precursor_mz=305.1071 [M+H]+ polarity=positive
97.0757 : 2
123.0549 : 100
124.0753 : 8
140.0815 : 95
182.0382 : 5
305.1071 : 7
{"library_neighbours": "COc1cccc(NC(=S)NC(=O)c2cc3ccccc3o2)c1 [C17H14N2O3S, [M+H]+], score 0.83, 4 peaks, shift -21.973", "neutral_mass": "304.0994", "formula": "C14H16N4O2S", "fragments": "182.0382 C7H8N3OS+, 140.0815 C6H10N3O+, 124.0753 C7H10NO+, 123.0549 C6H7N2O+", "smiles": "CCn1cc(C(=O)NC(=S)Nc2cccc(OC)c2)cn1", "instrument": "Orbitrap ID-X", "collision_energy": "NCE 20"}
